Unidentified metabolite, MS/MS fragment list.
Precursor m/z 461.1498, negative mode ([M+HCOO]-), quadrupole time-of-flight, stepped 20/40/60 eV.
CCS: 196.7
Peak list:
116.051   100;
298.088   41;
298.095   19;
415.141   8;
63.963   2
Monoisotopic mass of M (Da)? 416.1518. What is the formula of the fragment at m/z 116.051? C8H6N-. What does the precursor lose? CH2O2 (formic acid from the adduct) to 415.141. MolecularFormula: C20H24N4O4S. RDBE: 11. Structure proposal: c12ccccc1ccn2CCC(=O)N1CCN(S(=O)(=O)c2c(C)noc2C)CC1.
